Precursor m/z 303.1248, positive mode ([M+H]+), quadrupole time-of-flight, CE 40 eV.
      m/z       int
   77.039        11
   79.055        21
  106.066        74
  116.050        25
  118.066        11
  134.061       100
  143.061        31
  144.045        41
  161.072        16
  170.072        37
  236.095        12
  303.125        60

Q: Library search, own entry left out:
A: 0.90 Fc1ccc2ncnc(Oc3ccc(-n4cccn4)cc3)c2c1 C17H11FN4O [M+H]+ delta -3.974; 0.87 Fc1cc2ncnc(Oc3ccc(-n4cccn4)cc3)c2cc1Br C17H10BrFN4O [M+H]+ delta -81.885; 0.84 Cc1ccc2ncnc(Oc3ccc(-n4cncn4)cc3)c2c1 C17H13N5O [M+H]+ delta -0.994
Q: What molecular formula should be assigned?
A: C18H14N4O
Q: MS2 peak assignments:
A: 144.045 C9H6NO+; 143.061 C9H7N2+; 79.055 C6H7+
Q: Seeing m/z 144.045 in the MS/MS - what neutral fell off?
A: C9H9N3
Q: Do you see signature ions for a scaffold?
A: 77.039 = phenyl
Q: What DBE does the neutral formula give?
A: 14
Q: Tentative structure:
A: Cc1cccc2c(Oc3ccc(-n4cccn4)cc3)ncnc12
